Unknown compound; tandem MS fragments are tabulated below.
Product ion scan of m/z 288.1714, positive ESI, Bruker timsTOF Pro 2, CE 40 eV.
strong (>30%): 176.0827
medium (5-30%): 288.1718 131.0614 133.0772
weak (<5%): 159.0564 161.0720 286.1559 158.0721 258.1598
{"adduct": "[M+H]+", "formula": "C16H21N3O2", "smiles": "Cc1cn2ccc(C(=O)NC3CCC(CO)CC3)cc2n1", "name": "2-methyl-N-[(1s,4s)-4-(hydroxymethyl)cyclohexyl]imidazo[1,2-a]pyridine-7-carboxamide"}
